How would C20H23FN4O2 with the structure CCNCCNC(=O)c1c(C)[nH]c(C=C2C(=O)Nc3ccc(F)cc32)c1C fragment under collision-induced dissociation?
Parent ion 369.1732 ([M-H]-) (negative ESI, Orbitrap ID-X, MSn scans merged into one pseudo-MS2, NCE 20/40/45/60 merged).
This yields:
41.9982=15 [CNO-] 94.0660=8 [C6H8N-] 149.0280=5 211.0672=5 [C13H8FN2-] 212.0751=7 [C13H9FN2-] 227.0984=4 [C14H12FN2-] 240.0700=3 [C14H9FN2O-] 255.0930=100 296.0829=4 369.1715=63 [C20H22FN4O2-]
